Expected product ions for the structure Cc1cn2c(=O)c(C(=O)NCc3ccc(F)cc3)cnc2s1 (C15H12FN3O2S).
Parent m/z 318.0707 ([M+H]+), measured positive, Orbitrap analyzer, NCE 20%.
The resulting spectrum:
| peak_mz | RelativeIntensity |
| --- | --- |
| 109.0447 | 100 |
| 193.0067 | 18 |
| 211.0171 | 99 |
| 318.0706 | 12 |
